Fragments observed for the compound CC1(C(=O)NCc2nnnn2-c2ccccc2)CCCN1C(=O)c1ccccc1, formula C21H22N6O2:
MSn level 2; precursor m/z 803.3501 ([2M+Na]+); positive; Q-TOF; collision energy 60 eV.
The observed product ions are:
{"data": [[267.111, 999, "C14H16N2NaO2+"], [210.089, 126, "C12H13NNaO+"], [237.100, 111, "C13H14N2NaO+"], [188.107, 37, "C12H14NO+"]]}
CCS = 283.9
